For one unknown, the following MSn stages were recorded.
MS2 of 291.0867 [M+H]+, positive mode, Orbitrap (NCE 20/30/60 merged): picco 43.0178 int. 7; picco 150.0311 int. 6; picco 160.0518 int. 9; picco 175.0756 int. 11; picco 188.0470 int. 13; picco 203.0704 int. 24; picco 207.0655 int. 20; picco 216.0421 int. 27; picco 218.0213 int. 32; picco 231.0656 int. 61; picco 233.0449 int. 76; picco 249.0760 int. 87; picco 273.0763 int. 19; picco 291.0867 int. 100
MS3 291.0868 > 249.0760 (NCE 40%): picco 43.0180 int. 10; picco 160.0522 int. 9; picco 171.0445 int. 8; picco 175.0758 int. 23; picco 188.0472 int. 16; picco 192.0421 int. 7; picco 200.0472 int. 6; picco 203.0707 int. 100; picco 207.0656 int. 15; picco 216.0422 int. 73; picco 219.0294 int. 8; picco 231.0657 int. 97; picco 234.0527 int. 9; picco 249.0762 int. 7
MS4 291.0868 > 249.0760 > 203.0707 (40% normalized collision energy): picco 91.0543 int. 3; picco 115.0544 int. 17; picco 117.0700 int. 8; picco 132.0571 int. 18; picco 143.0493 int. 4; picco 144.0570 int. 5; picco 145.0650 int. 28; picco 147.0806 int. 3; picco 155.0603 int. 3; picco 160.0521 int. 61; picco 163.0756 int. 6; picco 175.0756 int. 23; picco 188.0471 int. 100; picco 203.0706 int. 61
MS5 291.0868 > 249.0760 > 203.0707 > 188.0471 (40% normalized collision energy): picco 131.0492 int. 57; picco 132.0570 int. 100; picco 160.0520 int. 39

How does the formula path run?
C15H15O6+ -(C2H2O)-> C13H13O5+ -(CH2O2)-> C12H11O3+ -(CH3)-> C11H8O3+
Formula: C15H14O6
Smiles: COc1cc(O)cc2cc3c(c(O)c12)C(=O)CC(C)(O)O3
Name: O8-Demethylfonsecin B
